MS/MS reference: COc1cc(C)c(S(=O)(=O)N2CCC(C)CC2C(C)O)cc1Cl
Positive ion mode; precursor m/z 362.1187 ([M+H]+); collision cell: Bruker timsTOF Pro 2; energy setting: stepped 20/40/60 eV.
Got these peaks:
strong (>30%): 155.0263 [C8H8ClO+] 218.9880 [C8H8ClO3S+] 344.1085 [C16H23ClNO3S+] 171.0211 126.1281 [C8H16N+]
medium (5-30%): 125.0157 [C7H6Cl+] 105.0339 [C7H5O+] 98.0969 [C6H12N+] 91.0546 [C7H7+] 77.0391 [C6H5+] 112.0078 183.0575
